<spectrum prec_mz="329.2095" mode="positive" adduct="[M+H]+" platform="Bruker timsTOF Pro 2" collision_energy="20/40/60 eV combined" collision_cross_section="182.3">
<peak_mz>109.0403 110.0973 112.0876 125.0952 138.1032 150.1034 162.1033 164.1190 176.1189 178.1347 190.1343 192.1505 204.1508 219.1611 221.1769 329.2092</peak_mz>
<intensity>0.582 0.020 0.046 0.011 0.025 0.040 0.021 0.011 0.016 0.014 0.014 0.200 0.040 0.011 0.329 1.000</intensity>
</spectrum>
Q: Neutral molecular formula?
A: C17H24N6O
Q: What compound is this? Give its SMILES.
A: Cc1cc(C(=O)N2CC(c3nc(C(C)C)n[nH]3)C(C3CC3)C2)[nH]n1
